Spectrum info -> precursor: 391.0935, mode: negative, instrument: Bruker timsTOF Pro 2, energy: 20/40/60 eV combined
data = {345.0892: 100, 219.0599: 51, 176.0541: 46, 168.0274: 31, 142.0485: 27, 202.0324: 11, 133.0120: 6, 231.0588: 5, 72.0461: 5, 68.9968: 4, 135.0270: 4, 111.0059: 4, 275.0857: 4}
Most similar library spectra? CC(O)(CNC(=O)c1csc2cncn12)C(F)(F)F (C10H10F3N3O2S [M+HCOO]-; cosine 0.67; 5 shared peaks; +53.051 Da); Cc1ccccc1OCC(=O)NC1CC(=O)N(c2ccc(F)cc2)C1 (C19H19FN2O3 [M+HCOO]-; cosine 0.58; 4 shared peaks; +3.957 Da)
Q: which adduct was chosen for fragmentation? [M+HCOO]-
Formula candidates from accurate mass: C15H17F3N2O2S (-2.8 ppm), C14H23N2O2PS2 (+4.2 ppm), C18H19O5P (-5.0 ppm), C13H14ClF3N6 (+9.4 ppm); 101 CHNOPSFCl formulas within 10 ppm
What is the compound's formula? C15H17F3N2O2S
MS2 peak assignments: 345.0892 C15H16F3N2O2S-; 168.0274 C5H5F3NO2-; 142.0485 C4H7F3NO-; 72.0461 C3H6NO-; 68.9968 CF3-
Canonical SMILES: CC(NC(=O)NCCC(O)C(F)(F)F)c1csc2ccccc12
